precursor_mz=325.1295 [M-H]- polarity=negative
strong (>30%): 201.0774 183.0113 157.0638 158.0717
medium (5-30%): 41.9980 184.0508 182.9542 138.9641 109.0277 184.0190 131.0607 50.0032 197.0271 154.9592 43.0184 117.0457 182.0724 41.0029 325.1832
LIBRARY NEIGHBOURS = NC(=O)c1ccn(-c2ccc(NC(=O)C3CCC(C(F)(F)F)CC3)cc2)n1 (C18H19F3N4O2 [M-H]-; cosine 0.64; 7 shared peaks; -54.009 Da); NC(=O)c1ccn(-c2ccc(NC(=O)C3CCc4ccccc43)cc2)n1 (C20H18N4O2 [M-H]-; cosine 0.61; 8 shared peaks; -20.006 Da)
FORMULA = C17H18N4O3
DIAGNOSTIC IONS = 41.9980 = cyanate
SMILES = NC(=O)c1ccn(-c2ccc(NC(=O)C3CC4CCC3O4)cc2)n1
INSTRUMENT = Orbitrap ID-X
COLLISION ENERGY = 60% (normalized)
